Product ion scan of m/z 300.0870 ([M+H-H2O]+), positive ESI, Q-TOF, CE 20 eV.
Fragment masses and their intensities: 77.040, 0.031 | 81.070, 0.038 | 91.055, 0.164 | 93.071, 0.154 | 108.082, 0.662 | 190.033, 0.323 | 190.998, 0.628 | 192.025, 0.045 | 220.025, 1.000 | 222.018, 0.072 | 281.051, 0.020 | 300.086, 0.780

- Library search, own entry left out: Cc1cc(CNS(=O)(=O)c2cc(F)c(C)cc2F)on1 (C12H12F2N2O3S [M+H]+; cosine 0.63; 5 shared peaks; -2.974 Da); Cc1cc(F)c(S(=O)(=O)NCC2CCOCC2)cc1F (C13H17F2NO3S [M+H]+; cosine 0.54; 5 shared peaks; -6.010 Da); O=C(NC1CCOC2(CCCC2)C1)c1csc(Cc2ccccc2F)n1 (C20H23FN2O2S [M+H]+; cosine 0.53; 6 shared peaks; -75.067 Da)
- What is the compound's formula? C14H17F2NO3S
- formula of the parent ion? C14H16F2NO2S+
- Main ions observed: 220.025 C8H8F2NO2S+; 190.998 C7H5F2O2S+; 190.033 C7H9FNO2S+; 81.070 C6H9+
- Please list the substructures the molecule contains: sulfonamide, benzene ring, aryl fluoride
- Putative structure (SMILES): Cc1cc(F)c(S(=O)(=O)NCC2CC3CCC2O3)cc1F
